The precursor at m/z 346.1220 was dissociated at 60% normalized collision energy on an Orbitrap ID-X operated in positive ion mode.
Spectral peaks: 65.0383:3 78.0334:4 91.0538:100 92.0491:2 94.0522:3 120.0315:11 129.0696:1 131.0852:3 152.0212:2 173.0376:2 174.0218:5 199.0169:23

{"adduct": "[M+H]+", "formula": "C17H19N3O3S", "smiles": "c1ccc(C2(C)CN(C(=O)Nc3ccc(S(C)(=O)=O)cn3)C2)cc1"}
